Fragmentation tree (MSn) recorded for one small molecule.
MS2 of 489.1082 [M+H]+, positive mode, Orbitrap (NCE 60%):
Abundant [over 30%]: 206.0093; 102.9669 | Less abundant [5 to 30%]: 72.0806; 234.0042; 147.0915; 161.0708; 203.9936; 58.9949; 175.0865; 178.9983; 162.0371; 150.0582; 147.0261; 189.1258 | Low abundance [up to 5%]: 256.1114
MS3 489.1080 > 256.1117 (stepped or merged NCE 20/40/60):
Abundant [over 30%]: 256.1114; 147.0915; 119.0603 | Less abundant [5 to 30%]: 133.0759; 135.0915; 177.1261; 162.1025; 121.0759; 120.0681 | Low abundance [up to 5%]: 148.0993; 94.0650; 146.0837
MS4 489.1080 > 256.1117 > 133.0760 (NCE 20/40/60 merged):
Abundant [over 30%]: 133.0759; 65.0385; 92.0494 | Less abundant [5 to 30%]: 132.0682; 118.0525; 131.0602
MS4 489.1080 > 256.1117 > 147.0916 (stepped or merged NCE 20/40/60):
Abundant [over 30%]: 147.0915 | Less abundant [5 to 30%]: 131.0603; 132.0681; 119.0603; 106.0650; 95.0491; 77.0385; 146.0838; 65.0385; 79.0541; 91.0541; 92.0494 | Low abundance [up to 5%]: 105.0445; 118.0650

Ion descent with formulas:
C22H25N4O3S3+ -(C11H7NOS2)-> C11H18N3O2S+ -(C3H9NO2S)-> C8H9N2+
C22H25N4O3S3+ -(C11H7NOS2)-> C11H18N3O2S+ -(C2H7NO2S)-> C9H11N2+
1. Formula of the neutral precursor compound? C22H24N4O3S3
2. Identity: N-{2-[4-(methylsulfonyl)-1-piperazinyl]phenyl}-2-[(4-phenyl-1,3-thiazol-2-yl)sulfanyl]acetamide
3. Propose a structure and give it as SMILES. CS(=O)(=O)N1CCN(c2ccccc2NC(=O)CSc2nc(-c3ccccc3)cs2)CC1
